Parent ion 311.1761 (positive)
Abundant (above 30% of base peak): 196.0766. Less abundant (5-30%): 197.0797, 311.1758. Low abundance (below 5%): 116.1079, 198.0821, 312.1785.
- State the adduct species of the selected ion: [M+H]+
- neutral_monoisotopic_mass: 310.1681
- Which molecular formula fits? C19H22N2O2
- Determine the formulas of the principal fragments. 196.0766 C13H10NO+; 116.1079 C6H14NO+
- Give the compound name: N-[2-(oxolan-2-yl)ethyl]-2-(phenylamino)benzamide
- Best-matching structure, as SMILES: O=C(NCCC1CCCO1)c1ccccc1Nc1ccccc1
- Which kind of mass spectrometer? Bruker timsTOF Pro 2
- Which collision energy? 20 eV
- Collision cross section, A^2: 175.8
